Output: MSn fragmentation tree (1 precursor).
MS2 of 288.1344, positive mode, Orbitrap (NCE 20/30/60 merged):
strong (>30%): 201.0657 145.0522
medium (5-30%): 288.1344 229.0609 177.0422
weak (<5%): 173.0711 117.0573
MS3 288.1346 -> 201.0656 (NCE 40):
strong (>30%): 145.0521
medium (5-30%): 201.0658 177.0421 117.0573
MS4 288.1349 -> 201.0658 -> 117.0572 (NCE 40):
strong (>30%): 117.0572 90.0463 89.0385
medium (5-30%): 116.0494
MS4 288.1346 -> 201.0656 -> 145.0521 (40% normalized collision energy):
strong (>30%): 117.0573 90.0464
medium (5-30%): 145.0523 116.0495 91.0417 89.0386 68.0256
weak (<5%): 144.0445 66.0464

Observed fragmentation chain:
C15H18N3O3+ -(C4H9NO)-> C11H9N2O2+ -(C3H2NO2)-> C8H7N+
C15H18N3O3+ -(C4H9NO)-> C11H9N2O2+ -(C2H2NO)-> C9H7NO+
{"adduct": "[M+H]+", "formula": "C15H17N3O3", "smiles": "CC(C)NC(=O)CNC(=O)c1ccnc(-c2ccco2)c1"}
